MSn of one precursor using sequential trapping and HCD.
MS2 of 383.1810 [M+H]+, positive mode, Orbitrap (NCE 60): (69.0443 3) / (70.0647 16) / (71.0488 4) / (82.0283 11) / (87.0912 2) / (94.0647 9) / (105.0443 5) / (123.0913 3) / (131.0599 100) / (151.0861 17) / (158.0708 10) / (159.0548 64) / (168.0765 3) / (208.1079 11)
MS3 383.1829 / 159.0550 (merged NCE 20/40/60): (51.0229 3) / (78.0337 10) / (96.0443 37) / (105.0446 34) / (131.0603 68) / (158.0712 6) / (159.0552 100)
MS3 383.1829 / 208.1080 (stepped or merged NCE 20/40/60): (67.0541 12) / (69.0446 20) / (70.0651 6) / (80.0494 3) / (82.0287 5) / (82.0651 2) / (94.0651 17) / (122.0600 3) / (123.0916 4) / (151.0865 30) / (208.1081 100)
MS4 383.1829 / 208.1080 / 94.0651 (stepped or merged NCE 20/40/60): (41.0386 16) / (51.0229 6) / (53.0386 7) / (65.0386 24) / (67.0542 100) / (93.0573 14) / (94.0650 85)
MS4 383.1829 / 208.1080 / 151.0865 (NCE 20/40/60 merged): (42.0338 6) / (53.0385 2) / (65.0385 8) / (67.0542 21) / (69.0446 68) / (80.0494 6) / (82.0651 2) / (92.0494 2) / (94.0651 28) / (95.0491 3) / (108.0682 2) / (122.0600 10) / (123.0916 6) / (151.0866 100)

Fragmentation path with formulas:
C19H23N6O3+, minus C10H16N4O2 gives C9H7N2O+
C19H23N6O3+, minus C9H9N3O gives C10H14N3O2+, minus C4H6N2O2 gives C6H8N+
C19H23N6O3+, minus C9H9N3O gives C10H14N3O2+, minus C2H3NO gives C8H11N2O+
- Best-fit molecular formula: C19H22N6O3
- Tentative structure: Cn1c(N2CCC(NC(=O)Cc3cn4ccccc4n3)C2)cc(=O)n(C)c1=O
